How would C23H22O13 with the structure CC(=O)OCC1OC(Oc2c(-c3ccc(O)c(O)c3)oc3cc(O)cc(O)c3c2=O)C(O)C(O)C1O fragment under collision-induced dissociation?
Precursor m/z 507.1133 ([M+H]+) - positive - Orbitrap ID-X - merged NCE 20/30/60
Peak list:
low, ≤ 5 %: 257.0446 [C14H9O5+],229.0498,165.0182 [C8H5O4+],153.0181 [C7H5O4+],145.0498 [C6H9O4+],97.0282 [C5H5O2+],85.0282 [C4H5O2+],53.0384 [C4H5+]. mid, 5–30 %: 299.0558 [C16H11O6+],187.0605 [C8H11O5+],127.0390 [C6H7O3+],109.0284 [C6H5O2+],81.0333 [C5H5O+],69.0333 [C4H5O+]. high, > 30 %: 303.0507 [C15H11O7+].
